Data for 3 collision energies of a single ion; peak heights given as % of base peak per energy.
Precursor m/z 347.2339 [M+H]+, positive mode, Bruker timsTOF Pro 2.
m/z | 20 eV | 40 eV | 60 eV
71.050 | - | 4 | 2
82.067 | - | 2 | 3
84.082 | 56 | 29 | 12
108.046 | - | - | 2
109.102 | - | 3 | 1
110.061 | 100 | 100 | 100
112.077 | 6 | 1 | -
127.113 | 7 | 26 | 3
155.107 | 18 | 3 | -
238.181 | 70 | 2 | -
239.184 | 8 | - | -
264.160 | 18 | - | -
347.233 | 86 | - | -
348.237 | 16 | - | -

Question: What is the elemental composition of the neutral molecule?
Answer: C20H30N2O3
Question: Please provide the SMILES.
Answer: CC(C)C1OCCCC1C(=O)N1CCC(Oc2ccncc2C)CC1
